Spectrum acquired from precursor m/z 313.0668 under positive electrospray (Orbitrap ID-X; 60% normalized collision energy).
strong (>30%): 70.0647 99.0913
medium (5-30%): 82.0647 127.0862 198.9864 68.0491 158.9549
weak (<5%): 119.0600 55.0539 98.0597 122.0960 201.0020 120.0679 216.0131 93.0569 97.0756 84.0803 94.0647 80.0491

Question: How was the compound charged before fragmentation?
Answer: [M+H]+
Question: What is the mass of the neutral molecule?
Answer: 312.0586
Question: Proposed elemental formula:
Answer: C12H17BrN4O
Question: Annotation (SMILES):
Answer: O=C1NCCCC1N1CC(Cn2cc(Br)cn2)C1
